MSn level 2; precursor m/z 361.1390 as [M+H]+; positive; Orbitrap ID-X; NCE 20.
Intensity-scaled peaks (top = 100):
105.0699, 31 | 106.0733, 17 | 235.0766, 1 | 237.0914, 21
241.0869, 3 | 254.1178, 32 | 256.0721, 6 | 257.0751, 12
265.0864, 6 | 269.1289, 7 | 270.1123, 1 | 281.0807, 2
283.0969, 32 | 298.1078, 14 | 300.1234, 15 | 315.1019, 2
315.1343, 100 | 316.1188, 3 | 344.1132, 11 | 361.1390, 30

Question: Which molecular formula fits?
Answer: C18H20N2O6
Question: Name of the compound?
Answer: L,L-dityrosine
Question: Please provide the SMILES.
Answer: OC(=O)C(N)Cc1ccc(O)c(-c2cc(CC(N)C(=O)O)ccc2O)c1
